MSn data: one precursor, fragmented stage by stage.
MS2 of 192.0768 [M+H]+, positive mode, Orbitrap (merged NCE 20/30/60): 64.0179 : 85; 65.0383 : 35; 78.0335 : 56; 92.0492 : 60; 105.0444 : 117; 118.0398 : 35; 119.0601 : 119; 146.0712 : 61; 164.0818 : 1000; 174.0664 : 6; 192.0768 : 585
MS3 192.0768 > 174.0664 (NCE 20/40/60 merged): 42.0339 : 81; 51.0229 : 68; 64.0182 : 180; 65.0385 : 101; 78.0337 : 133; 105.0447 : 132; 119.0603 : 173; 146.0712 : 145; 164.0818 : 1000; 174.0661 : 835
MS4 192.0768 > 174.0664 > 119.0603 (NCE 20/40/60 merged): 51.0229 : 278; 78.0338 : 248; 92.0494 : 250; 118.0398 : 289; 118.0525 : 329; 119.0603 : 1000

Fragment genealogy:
C9H10N3O2+ -(H2O)-> C9H8N3O+ -(C2HNO)-> C7H7N2+
{"formula": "C9H9N3O2", "smiles": "Cc1nn(C)c2nc(C(=O)O)ccc12", "name": "1,3-dimethyl-1H-pyrazolo[3,4-b]pyridine-6-carboxylic acid"}
